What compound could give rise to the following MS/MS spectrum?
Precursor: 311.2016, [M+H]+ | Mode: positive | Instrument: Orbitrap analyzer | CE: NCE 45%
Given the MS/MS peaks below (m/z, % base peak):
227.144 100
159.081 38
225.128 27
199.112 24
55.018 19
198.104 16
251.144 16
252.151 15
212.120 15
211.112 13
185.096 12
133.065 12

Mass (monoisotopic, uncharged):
310.1933
Peak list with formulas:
252.151 C18H20O+; 251.144 C18H19O+; 227.144 C16H19O+; 225.128 C16H17O+; 199.112 C14H15O+; 198.104 C14H14O+; 159.081 C11H11O+; 55.018 C3H3O+
Q: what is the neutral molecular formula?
C21H26O2
What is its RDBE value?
9
Name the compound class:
Steroids and steroid derivatives / Estrane steroids
Structural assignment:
C=CCC1(O)CCC2C3CCC4=CC(=O)CCC4=C3C=CC21C
Chemical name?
Altrenogest
